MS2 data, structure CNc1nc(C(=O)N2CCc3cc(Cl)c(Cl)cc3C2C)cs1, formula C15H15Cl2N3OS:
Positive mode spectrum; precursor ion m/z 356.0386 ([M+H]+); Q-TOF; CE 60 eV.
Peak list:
69.046 [5]
71.991 [9]
79.030 [3]
83.991 [37]
113.017 [42]
127.054 [4]
128.062 [11]
129.070 [31]
141.012 [100]
158.977 [4]
164.039 [4]
